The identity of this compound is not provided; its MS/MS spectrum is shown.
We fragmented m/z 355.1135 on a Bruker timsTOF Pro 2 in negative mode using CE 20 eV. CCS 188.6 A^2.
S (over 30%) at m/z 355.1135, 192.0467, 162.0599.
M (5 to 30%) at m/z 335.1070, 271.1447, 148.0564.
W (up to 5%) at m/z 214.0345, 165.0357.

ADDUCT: [M-H]-
FORMULA: C16H21FN2O4S
GROUPS: carboxylic acid, sulfonamide, benzene ring, piperidine, aryl fluoride
SMILES: CC1CCCN(S(=O)(=O)N2CCc3c(F)ccc(C(=O)O)c3C2)C1
